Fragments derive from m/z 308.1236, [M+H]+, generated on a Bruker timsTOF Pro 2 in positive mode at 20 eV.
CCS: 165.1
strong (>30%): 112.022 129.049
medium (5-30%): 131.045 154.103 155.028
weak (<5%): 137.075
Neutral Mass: 307.1155
Fragments: 155.028 C6H7N2OS+, 154.103 C9H13FN+, 137.075 C9H10F+
Formula: C15H18FN3OS
Smiles: CC(Cc1ccccc1F)NC(=O)NC(C)c1nccs1
